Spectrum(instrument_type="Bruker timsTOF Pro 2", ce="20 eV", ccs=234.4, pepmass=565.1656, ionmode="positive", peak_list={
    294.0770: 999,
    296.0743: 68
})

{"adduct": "[2M+Na]+", "formula": "C12H17NO4S", "fragments": "294.0770 C12H17NNaO4S+"}
